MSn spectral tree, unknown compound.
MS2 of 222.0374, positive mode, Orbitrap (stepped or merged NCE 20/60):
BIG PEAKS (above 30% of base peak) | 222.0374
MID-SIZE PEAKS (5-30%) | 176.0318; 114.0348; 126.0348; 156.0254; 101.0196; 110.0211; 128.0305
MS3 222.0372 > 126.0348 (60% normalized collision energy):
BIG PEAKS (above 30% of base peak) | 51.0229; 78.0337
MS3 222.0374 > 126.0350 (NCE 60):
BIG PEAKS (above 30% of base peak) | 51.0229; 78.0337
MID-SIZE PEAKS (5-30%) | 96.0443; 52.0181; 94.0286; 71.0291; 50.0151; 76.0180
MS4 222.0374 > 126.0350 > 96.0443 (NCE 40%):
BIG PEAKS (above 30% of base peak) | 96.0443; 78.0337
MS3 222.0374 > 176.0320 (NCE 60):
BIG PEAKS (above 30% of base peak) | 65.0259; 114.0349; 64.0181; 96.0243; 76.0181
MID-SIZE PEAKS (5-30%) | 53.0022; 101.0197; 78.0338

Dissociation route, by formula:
C8H7F3NO3+ -(CH2O2)-> C7H5F3NO+
Question: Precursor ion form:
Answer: [M+H]+
Question: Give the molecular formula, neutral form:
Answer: C8H6F3NO3
Question: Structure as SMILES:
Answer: O=C(O)c1cccn(CC(F)(F)F)c1=O
